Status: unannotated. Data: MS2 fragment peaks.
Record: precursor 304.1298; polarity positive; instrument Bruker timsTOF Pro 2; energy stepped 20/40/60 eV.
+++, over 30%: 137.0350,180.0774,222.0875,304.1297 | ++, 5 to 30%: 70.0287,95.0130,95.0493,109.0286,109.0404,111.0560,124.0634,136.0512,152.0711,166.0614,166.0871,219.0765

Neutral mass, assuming [M+H]+: 304.1298 - 1.0073 = 303.1225 Da.
37 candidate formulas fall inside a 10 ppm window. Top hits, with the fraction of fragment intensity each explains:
C15H17N3O4 +2.0 ppm, 100%
C10H18ClN7O2 +4.9 ppm, 100%
C9H18N7O3P +5.4 ppm, 100%
Coverage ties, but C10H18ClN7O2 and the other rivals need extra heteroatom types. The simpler C15H17N3O4 is right (+2.0 ppm; RDBE 9).
Fragments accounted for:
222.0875 C10H12N3O3+, loss of C5H6O
180.0774 C8H10N3O2+, loss of C7H8O2
166.0871 C9H12NO2+, loss of C6H6N2O2
137.0350 C6H5N2O2+, loss of C9H13NO2
136.0512 C6H6N3O+, loss of C9H12O3
111.0560 C5H7N2O+, loss of C10H11NO3
109.0286 C6H5O2+, loss of C9H13N3O2
95.0493 C6H7O+, loss of C9H11N3O3
70.0287 C3H4NO+, loss of C12H14N2O3
Q: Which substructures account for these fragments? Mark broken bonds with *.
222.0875 *C1COCCN1C(=O)c1ccc(=O)n(C)n1
180.0774 *CCN(*)C(=O)c1ccc(=O)n(C)n1
166.0871 *N1CCOCC1c1ccc(C)o1
137.0350 *C(=O)c1ccc(=O)n(C)n1
The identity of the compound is Cc1ccc(C2COCCN2C(=O)c2ccc(=O)n(C)n2)o1, formula C15H17N3O4.
